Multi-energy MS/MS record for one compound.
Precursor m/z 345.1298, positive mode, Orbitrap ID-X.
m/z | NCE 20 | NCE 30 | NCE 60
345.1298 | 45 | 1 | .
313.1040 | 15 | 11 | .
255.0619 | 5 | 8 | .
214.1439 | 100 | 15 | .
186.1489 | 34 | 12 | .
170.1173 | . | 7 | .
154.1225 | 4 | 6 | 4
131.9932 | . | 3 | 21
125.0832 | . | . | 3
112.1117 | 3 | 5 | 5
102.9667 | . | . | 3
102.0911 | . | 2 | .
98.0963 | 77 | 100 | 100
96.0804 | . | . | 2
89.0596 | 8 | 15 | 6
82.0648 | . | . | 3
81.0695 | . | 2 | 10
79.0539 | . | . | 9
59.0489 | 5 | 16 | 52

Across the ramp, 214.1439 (C11H20NO3+) is the base peak at the low end and 98.0963 (C6H12N+) at the high end.
So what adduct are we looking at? [M+H]+. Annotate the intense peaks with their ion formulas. 313.1040 C14H21N2O2S2+, 214.1439 C11H20NO3+, 186.1489 C10H20NO2+, 131.9932 C4H6NS2+, 98.0963 C6H12N+, 89.0596 C4H9O2+, 59.0489 C3H7O+. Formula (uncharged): C15H24N2O3S2. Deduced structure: c1sc(SCC2CCN(C(=O)C(COC)OC)CC2)nc1C.
